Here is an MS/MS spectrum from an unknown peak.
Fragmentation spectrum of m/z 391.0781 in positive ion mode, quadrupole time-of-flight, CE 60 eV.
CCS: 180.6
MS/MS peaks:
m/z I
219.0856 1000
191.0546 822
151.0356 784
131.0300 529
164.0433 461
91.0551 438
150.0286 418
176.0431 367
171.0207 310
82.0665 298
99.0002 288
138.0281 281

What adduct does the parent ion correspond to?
[M+H]+
Elemental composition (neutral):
C15H14ClF3N4O3
Compound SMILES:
O=C(O)c1ccc(OCCN2CCn3c(nnc3C(F)(F)F)C2)c(Cl)c1
